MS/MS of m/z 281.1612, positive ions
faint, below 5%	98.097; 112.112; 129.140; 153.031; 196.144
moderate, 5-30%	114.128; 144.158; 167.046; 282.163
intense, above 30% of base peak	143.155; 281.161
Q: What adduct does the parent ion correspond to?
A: [M+H]+
Q: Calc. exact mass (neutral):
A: 280.1535
Q: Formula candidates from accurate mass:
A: C13H20N4O3 (+1.4 ppm), C11H25N2O4P (-4.5 ppm), C11H17FN8 (-7.5 ppm), C13H20F4N2 (-8.3 ppm); 11 CHNOPSFCl formulas within 10 ppm
Q: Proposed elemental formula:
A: C13H20N4O3
Q: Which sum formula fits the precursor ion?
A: C13H21N4O3+
Q: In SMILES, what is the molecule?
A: COc1ncnc(OC)c1C(=O)NCC1CCCNC1
Q: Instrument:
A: Bruker timsTOF Pro 2
Q: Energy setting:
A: stepped 20/40/60 eV
Q: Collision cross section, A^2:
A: 168.4
